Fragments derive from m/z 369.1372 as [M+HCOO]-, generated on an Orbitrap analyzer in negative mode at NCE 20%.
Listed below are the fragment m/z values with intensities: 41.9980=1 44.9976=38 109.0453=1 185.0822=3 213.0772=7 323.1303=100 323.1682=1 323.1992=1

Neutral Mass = 324.1386
Fragments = 323.1303 C18H16FN4O-, 213.0772 C11H9N4O-
Formula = C18H17FN4O
Groups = amide; benzene ring; pyridine; pyrazole; aryl fluoride
Smiles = Cn1nccc1-c1cncc(CNC(=O)Cc2ccc(F)cc2)c1
